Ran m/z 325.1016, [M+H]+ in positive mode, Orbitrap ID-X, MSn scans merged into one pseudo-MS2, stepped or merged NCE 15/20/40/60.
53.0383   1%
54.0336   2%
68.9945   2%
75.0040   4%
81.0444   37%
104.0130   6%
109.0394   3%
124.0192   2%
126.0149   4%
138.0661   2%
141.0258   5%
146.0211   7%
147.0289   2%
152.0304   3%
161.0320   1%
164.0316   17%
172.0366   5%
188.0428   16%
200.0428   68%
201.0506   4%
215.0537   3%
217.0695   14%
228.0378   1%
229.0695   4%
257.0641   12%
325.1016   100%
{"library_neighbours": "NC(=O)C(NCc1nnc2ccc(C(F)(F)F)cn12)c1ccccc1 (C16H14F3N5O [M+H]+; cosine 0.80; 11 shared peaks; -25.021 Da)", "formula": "C13H11F3N6O", "rdbe": "10", "groups": "amide; pyridine; imidazole; trifluoromethyl", "smiles": "O=C(Cn1ccnc1)NCc1nnc2cc(C(F)(F)F)ccn12"}
